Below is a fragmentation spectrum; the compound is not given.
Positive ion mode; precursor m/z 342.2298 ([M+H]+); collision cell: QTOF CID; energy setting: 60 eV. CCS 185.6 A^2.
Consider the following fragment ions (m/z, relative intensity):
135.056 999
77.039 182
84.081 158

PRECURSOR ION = C19H28N5O+
FRAGMENTS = 135.056 C7H7N2O+; 84.081 C5H10N+
FORMULA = C19H27N5O
RDBE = 9
GROUPS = amide, piperidine, pyrazole
NAME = 1-(1-tert-butyl-3-cyclopropyl-1H-pyrazole-5-carbonyl)-3-(1H-pyrazol-1-yl)piperidine
SMILES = n1(C2CCCN(C(=O)c3cc(C4CC4)nn3C(C)(C)C)C2)cccn1
